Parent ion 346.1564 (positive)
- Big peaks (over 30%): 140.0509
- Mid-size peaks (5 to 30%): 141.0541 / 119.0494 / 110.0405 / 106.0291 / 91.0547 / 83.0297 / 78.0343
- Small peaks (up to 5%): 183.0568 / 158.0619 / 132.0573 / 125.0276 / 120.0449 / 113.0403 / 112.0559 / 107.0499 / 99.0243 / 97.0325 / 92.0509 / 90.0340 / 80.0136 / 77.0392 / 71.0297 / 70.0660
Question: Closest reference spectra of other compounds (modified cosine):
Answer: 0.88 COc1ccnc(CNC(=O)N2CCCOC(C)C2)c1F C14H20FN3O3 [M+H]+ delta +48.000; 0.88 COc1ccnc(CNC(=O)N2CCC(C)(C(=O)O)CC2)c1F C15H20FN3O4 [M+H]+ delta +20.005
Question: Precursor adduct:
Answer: [M+H]+
Question: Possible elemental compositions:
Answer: C18H20FN3O3 (+0.7 ppm), C10H24FN5O5S (+2.6 ppm), C12H27NO8S (+9.8 ppm); 58 CHNOPSFCl formulas within 10 ppm
Question: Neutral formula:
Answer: C18H20FN3O3
Question: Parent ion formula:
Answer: C18H21FN3O3+
Question: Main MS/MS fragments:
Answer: 140.0509 C7H7FNO+; 119.0494 C8H7O+; 106.0291 C6H4NO+; 91.0547 C7H7+; 78.0343 C5H4N+
Question: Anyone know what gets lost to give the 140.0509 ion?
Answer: C11H14N2O2
Question: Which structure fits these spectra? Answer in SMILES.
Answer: COc1ccnc(CNC(=O)N2CCC(Oc3ccccc3)C2)c1F
Question: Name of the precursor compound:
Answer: (3S)-N-[(3-fluoro-4-methoxypyridin-2-yl)methyl]-3-phenoxypyrrolidine-1-carboxamide
Question: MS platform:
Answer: Bruker timsTOF Pro 2
Question: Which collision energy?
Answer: 60 eV
Question: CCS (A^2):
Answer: 185.5
